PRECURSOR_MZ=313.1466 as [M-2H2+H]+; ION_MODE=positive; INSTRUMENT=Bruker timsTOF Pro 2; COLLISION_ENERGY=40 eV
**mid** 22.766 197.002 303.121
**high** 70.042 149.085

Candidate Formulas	C9H23ClF2N8 (+1.3 ppm), C17H21FN4O (+2.2 ppm), C15H26FN2O2P (-3.1 ppm), C18H30Cl2 (-5.8 ppm), C14H27F3O2S (+7.1 ppm); 24 CHNOPSFCl formulas within 10 ppm
Formula	C17H21FN4O
Fragments	70.042 C2H4N3+
Rdbe	9
Smiles	CC(CC(=O)N1CCC(c2nnc[nH]2)CC1)c1ccccc1F
Name	3-(2-fluorophenyl)-1-[4-(4H-1,2,4-triazol-3-yl)piperidin-1-yl]butan-1-one
